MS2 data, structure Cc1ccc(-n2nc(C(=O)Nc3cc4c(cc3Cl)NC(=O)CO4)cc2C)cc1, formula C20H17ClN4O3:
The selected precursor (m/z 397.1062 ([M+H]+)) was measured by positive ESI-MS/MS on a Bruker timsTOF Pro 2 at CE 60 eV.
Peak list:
Product m/z	Intensity	label
156.0690	1.00	C10H8N2+
199.0875	0.68
155.0612	0.56	C10H7N2+
103.0549	0.17
130.0658	0.16
144.0815	0.10
169.0768	0.06	C11H9N2+
91.0550	0.04	C7H7+
128.0502	0.04
171.0922	0.04	C11H11N2+
77.0396	0.04	C6H5+
170.0842	0.04	C11H10N2+
